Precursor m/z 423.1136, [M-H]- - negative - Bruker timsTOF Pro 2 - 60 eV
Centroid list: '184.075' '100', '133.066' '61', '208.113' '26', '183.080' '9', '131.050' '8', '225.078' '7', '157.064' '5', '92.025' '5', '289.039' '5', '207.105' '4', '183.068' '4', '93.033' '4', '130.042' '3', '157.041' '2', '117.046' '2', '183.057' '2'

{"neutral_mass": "424.1205", "precursor_ion": "C21H19N4O4S-", "fragments": "289.039 C12H9N4O3S-, 133.066 C9H9O-, 131.050 C9H7O-, 93.033 C6H5O-, 92.025 C4H2N3-", "formula": "C21H20N4O4S", "rdbe": "14", "groups": "amide, aniline nitrogen, sulfonamide, benzene ring, pyrimidine", "name": "2-(2,3-dihydro-1H-inden-5-yloxy)-N-{4-[(pyrimidin-2-yl)sulfamoyl]phenyl}acetamide", "smiles": "C1Cc2ccc(OCC(=O)Nc3ccc(S(=O)(=O)Nc4ncccn4)cc3)cc2C1"}
